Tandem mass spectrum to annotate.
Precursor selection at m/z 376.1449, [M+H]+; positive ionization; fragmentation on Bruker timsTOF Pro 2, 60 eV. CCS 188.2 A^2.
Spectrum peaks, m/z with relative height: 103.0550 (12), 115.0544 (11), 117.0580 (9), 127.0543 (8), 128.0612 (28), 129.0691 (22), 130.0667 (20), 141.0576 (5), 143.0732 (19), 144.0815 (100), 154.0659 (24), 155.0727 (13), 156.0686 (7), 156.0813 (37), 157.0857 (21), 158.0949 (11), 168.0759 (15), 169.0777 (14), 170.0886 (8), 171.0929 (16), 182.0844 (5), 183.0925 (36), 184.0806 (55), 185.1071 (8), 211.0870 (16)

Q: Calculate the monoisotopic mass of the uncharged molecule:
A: 375.1365
Q: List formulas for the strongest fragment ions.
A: 211.0870 C13H11N2O+; 184.0806 C9H14NOS+; 183.0925 C12H11N2+; 169.0777 C11H9N2+; 130.0667 C9H8N+; 115.0544 C9H7+; 103.0550 C8H7+
Q: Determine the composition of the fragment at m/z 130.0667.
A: C9H8N+
Q: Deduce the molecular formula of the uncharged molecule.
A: C17H21N5O3S
Q: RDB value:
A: 10
Q: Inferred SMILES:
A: C1CC1NC(=O)c1nnn(-c2cccc3c2CCN(S(C)(=O)=O)C3)c1C
